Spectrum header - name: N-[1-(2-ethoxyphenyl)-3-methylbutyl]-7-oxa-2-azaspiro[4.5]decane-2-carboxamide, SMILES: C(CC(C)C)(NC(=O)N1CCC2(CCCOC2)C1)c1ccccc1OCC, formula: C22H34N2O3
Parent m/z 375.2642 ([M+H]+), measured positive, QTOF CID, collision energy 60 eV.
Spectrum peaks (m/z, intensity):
{"mass_to_charge": [65.0390, 77.0387, 79.0545, 91.0546, 105.0703, 107.0495, 107.0859, 114.0552, 115.0545, 117.0704, 135.0809, 138.0920],
 "intensity": [2, 7, 8, 100, 4, 24, 13, 2, 4, 5, 29, 3],
 "ann": ["C5H5+", "C6H5+", "C6H7+", "C7H7+", "C8H9+", "C7H7O+", "C8H11+", "", "C9H7+", "C9H9+", "C9H11O+", "C8H12NO+"]}
CCS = 198.6
